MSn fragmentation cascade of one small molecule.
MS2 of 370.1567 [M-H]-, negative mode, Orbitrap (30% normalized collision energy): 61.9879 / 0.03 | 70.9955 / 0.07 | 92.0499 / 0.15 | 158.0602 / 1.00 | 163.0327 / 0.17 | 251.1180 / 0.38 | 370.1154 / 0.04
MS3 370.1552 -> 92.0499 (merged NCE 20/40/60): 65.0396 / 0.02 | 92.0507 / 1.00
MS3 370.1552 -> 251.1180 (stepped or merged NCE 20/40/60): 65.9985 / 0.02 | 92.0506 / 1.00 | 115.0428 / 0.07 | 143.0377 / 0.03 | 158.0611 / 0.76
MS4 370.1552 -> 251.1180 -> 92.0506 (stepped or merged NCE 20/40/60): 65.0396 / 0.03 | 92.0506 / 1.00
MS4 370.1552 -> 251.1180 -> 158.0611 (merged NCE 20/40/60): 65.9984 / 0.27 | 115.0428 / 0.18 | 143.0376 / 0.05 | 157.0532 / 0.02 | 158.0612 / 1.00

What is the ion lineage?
C23H20N3O2- -(C17H14N2O2)-> C6H6N-
C23H20N3O2- -(C7H5NO)-> C16H15N2O- -(C10H9NO)-> C6H6N-
C23H20N3O2- -(C7H5NO)-> C16H15N2O- -(C6H7N)-> C10H8NO-
What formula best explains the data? C23H21N3O2
Molecular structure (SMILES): CC1(CC(=O)Nc2ccccc2)Nc2ccccc2C(=O)N1c1ccccc1
Assigned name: 2-(2-Methyl-4-oxo-3-phenyl-1,2,3,4-tetrahydro-2-quinazolinyl)-N-phenylacetamide
